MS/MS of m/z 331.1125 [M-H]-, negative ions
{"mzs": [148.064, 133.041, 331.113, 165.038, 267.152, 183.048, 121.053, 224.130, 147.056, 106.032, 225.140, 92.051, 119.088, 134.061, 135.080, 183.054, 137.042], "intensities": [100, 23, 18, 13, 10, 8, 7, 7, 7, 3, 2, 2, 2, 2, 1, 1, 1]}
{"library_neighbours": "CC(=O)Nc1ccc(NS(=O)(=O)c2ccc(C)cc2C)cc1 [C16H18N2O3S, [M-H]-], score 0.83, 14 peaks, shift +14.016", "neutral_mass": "332.1195", "candidate_formulas": "C17H20N2O3S (+0.9 ppm), C10H20N8OS2 (-1.1 ppm), C13H24F3O2PS (+3.3 ppm), C8H19F2N6O4P (+7.3 ppm), C14H24N2O3S2 (-9.2 ppm); 71 CHNOPSFCl formulas within 10 ppm", "formula": "C17H20N2O3S", "precursor_ion": "C17H19N2O3S-", "fragments": "183.048 C9H11O2S-; 165.038 C9H9OS-; 148.064 C8H8N2O-; 147.056 C8H7N2O-; 133.041 C7H5N2O-; 121.053 C7H7NO-", "smiles": "CC(=O)Nc1ccc(NS(=O)(=O)c2c(C)cc(C)cc2C)cc1", "instrument": "Bruker timsTOF Pro 2", "collision_energy": "40 eV", "ccs": "180.6"}
